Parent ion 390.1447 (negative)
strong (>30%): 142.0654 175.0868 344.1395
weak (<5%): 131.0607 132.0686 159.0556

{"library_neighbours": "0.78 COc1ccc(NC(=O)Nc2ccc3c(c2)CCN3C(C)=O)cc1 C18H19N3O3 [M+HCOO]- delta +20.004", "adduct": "[M+HCOO]-", "formula": "C21H19N3O2", "fragments": "344.1395 C21H18N3O2-; 175.0868 C10H11N2O-; 142.0654 C10H8N-", "smiles": "CC(=O)N1CCc2cc(NC(=O)Nc3cccc4ccccc34)ccc21", "instrument": "Orbitrap ID-X", "collision_energy": "merged NCE 15/20/60"}
